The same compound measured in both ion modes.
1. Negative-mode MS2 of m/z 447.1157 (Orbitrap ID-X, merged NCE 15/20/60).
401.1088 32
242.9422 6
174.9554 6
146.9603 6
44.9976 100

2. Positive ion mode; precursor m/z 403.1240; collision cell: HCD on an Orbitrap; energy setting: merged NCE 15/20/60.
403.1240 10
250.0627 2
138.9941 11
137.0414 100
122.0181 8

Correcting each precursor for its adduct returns 402.1175 from 447.1157 as [M+HCOO]-, 402.1167 from 403.1240 as [M+H]+.
Formula: C21H23ClN2O2S
Assign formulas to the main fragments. from the [M+H]+ precursor, 138.9941 C7H4ClO+; 137.0414 C8H9S+; 122.0181 C7H6S+
What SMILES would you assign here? CSc1ccc(CNC(=O)C2CCCN(C(=O)c3ccccc3Cl)C2)cc1
What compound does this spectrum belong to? 1-(2-CHLOROBENZOYL)-N-{[4-(METHYLSULFANYL)PHENYL]METHYL}PIPERIDINE-3-CARBOXAMIDE
